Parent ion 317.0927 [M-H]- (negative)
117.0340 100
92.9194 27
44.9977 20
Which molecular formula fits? C19H14N2O3
Molecular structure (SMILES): O=C(NCc1cncc(-c2ccoc2)c1)c1cc2ccccc2o1
Instrument: Orbitrap ID-X
Which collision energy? NCE 60
